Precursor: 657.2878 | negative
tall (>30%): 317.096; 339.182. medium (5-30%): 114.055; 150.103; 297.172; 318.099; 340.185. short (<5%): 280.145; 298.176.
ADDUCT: [2M-H]-
FORMULA: C16H19N5O3
SMILES: COc1ccc(CN2CC(C(=O)Nc3n[nH]c(C)n3)CC2=O)cc1
INSTRUMENT: Bruker timsTOF Pro 2
COLLISION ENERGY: 40 eV
CCS: 251.2
